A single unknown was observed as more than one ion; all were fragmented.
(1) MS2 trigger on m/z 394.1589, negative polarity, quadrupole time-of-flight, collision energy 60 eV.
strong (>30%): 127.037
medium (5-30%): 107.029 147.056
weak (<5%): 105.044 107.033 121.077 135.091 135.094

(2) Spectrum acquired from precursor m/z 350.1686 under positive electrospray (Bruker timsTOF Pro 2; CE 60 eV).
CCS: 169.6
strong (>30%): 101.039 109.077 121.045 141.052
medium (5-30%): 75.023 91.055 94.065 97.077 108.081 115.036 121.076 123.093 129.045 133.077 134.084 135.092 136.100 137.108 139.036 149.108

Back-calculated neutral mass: 349.1607 from 394.1589 as [M+HCOO]-, 349.1613 from 350.1686 as [M+H]+.
What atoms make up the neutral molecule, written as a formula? C18H21F2N3O2. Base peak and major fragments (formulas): from the [M+H]+ precursor, 141.052 C8H7F2+; 135.092 C8H11N2+; 121.045 C8H6F+; 101.039 C8H5+; 91.055 C7H7+. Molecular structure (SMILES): Cc1c(C2OCCC2C(=O)NCCc2ccc(F)c(F)c2)cnn1C.
